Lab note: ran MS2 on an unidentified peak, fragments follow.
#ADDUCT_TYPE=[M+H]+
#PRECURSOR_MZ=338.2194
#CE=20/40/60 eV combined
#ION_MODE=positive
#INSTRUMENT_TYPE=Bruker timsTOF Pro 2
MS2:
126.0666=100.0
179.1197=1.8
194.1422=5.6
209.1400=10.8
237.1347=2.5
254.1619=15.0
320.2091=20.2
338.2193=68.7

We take [M+H]+, so the intact neutral weighs 338.2194 - 1.0073 = 337.2121 Da.
Mass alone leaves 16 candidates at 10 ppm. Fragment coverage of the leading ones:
C16H27N5O3 +2.2 ppm, 100%
C10H28N9O2P +5.2 ppm, 93%
C11H25F2N9O -8.6 ppm, 90%
C14H26F3N5O +9.4 ppm, 92%
C21H27N3O -9.8 ppm, 82%
Formula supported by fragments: C16H27N5O3, +2.2 ppm, RDBE 6.
The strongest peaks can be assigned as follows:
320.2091 C16H26N5O2+, loss of water (H2O)
254.1619 C11H20N5O2+, loss of C5H8O
209.1400 C10H17N4O+, loss of C6H11NO2
126.0666 C5H8N3O+, loss of C11H20N2O2
Fragment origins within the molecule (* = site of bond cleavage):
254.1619 *NC1CCCCN(Cc2nn(C)c(=O)n2C)C1=O
126.0666 *Cc1nn(C)c(=O)n1C
The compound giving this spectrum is N-{1-[(1,4-dimethyl-5-oxo-4,5-dihydro-1H-1,2,4-triazol-3-yl)methyl]-2-oxoazepan-3-yl}-2,2-dimethylpropanamide, C16H27N5O3, SMILES Cn1nc(CN2CCCCC(NC(=O)C(C)(C)C)C2=O)n(C)c1=O.
